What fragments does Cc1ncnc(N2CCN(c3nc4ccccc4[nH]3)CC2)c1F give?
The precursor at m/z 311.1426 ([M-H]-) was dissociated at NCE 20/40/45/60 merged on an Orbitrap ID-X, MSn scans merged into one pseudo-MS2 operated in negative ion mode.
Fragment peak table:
126.0470 = 100.0 "C5H5FN3-"; 311.1417 = 45.2 "C16H16FN6-"; 158.0721 = 43.3 "C9H8N3-"; 58.0097 = 21.9; 184.0876 = 14.7 "C11H10N3-";
132.0567 = 13.8 "C7H6N3-"; 117.0458 = 11.2 "C7H5N2-"; 106.0410 = 7.2 "C5H4N3-"; 99.0364 = 4.3 "C4H4FN2-"; 41.0144 = 4.2;
65.0144 = 3.7; 79.0301 = 3.4 "C4H3N2-"
